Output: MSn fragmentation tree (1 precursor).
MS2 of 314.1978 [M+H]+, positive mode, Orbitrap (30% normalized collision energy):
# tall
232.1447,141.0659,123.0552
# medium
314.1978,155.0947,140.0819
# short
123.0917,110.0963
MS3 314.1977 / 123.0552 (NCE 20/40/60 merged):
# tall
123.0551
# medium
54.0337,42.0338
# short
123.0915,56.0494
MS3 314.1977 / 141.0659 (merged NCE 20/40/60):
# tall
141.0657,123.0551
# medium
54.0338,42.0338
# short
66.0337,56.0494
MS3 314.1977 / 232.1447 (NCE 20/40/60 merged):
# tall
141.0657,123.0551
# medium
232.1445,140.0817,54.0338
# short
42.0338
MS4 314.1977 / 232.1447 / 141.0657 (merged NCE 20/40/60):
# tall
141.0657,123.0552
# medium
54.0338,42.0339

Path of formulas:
C17H24N5O+, minus C11H17N3 gives C6H7N2O+
C17H24N5O+, minus C4H6N2 gives C13H18N3O+
Deduce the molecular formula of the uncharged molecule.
C17H23N5O
Molecular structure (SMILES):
Cc1cnn(C2CC3CCC(C2)N3C(=O)c2cc(C)n(C)n2)c1
